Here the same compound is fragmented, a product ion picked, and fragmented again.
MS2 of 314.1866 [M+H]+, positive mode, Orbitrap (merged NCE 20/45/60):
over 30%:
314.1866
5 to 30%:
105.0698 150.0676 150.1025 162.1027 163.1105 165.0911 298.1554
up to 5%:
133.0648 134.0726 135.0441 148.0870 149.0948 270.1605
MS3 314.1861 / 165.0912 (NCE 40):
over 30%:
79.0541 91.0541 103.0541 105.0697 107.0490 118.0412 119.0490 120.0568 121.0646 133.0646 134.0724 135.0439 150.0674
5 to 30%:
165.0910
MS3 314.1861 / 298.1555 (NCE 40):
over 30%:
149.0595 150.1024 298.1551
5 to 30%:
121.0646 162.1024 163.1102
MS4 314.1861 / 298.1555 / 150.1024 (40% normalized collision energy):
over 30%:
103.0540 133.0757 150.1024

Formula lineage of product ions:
C18H24N3O2+, minus C8H11N3 gives C10H13O2+
C18H24N3O2+, minus CH4 gives C17H20N3O2+, minus C9H8O2 gives C8H12N3+
formula: C18H23N3O2
smiles: COc1ccc(CCNc2nc(C)nc3c2CCC3)cc1OC
